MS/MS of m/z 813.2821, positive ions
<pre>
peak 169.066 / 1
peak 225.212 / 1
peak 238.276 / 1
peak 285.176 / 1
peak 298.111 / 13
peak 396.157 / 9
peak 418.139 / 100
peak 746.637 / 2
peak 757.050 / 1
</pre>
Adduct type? [2M+Na]+
Chemical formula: C19H20F3N3O3
Substructures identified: amide, alcohol, methoxy, benzene ring, pyrimidine, trifluoromethyl
Q: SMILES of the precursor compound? COc1ccc(NC(=O)C2CCc3nc(C)nc(C(F)(F)F)c3C2)cc1CO
Instrument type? Bruker timsTOF Pro 2
Which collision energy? 60 eV
CCS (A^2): 258.4
